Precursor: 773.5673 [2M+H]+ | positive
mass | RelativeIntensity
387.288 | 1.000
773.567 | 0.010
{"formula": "C21H34N6O", "instrument": "Bruker timsTOF Pro 2", "collision_energy": "20 eV", "ccs": "278.2"}
